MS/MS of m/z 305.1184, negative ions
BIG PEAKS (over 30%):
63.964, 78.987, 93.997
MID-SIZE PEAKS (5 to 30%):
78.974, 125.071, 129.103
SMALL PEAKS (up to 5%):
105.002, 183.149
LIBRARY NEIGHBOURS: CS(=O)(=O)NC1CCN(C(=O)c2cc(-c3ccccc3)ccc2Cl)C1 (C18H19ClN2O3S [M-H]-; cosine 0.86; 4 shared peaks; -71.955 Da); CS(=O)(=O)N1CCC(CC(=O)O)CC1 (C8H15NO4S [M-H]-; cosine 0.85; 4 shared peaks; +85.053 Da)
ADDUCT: [M-H]-
CANDIDATE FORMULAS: C12H22N2O5S (+2.4 ppm), C9H21ClF2N4O3 (-4.4 ppm), C12H23ClN4OS (-7.9 ppm); 41 CHNOPSFCl formulas within 10 ppm
FORMULA: C12H22N2O5S
FRAGMENTS: 129.103 C6H13N2O-, 125.071 C6H9N2O-, 93.997 CH4NO2S-, 78.987 CH3O2S-, 78.974 HNO2S-, 63.964 O2S-
GROUPS: carboxylic acid, amide, sulfonamide, pyrrolidine
SMILES: CCC(C)C(NS(C)(=O)=O)C(=O)N1CCC(C(=O)O)C1
INSTRUMENT: Bruker timsTOF Pro 2
COLLISION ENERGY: 60 eV
CCS: 168.8
